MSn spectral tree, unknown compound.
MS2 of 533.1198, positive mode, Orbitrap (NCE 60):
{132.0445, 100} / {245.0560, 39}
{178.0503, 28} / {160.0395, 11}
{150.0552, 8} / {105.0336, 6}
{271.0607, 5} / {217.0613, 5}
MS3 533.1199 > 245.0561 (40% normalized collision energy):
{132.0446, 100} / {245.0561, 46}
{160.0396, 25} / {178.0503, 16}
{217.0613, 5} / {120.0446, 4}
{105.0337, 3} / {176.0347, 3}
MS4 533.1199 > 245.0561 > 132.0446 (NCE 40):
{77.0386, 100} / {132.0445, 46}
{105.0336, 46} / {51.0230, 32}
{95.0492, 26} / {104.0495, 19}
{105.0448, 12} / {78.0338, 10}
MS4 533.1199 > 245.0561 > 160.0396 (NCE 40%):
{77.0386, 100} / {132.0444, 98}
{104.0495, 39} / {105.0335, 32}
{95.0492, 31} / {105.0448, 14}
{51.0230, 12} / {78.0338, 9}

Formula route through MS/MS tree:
C27H21N2O10+ -(C15H12O6)-> C12H9N2O4+ -(C4H3NO3)-> C8H6NO+
C27H21N2O10+ -(C15H12O6)-> C12H9N2O4+ -(C3H3NO2)-> C9H6NO2+
adduct	[M+H]+
formula	C27H20N2O10
smiles	COc1ccc(C(=O)OC2C=COC=C3C=C4C(=O)N(C)C(=O)C(=O)N4C32)cc1Oc1cc(C=O)ccc1O
name	Dethiosecoemestrin
reported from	Aspergillus striatus, Aspergillus foveolatus
